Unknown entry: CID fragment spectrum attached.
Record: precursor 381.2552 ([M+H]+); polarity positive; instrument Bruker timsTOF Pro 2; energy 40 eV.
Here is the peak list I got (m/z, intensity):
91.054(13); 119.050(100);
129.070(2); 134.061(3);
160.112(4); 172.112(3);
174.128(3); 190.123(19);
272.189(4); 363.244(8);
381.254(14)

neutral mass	380.2464
fragments	190.123 C12H16NO+; 119.050 C8H7O+; 91.054 C7H7+
diagnostic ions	91.054 = benzyl/tropylium
formula	C24H32N2O2
groups	amide; alcohol; tertiary amine; benzene ring; piperidine
smiles	CC(C)CNC(=O)c1cccc(CN2CCCC(CO)(c3ccccc3)C2)c1
name	3-{[3-(hydroxymethyl)-3-phenylpiperidin-1-yl]methyl}-N-(2-methylpropyl)benzamide
